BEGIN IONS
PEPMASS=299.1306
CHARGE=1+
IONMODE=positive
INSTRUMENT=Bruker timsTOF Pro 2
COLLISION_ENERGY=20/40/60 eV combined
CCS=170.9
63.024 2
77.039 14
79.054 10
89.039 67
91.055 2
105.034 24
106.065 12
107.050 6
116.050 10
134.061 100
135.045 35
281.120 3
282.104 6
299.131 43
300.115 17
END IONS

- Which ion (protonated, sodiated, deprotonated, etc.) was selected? [M+H]+
- Chemical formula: C16H15FN4O
- Top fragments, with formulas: 134.061 C8H8NO+, 105.034 C7H5O+, 89.039 C7H5+
- Which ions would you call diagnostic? 105.034 = benzoyl; 77.039 = phenyl
- Index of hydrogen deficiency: 11
- What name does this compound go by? 4-(aminomethyl)-N-(5-fluoro-1-methyl-1H-1,3-benzodiazol-2-yl)benzamide
- Give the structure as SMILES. Cn1c(NC(=O)c2ccc(CN)cc2)nc2cc(F)ccc21
